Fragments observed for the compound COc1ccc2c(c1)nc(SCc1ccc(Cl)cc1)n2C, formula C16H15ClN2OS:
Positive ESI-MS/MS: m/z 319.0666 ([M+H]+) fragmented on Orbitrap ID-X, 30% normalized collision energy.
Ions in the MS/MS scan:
Minor [<5%]: 162.974
Intermediate [5-30%]: 180.984 194.051 [C9H10N2OS+] 319.066 [C16H16ClN2OS+]
Dominant [>30%]: 125.015 [C7H6Cl+]
